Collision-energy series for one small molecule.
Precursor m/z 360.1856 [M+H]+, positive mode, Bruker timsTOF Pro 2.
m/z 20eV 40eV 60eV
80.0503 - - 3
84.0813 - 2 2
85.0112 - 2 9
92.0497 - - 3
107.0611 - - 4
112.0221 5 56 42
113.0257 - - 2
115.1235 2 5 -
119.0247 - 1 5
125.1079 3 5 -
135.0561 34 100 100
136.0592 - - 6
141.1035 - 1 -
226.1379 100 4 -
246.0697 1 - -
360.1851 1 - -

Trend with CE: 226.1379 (C11H20N3S+) dominant early, 135.0561 (C7H7N2O+) dominant late.
What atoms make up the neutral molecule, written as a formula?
C18H25N5OS
Propose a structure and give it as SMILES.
Cc1ccc(NC(=O)N2CCC(CN(C)Cc3scnc3C)C2)cn1
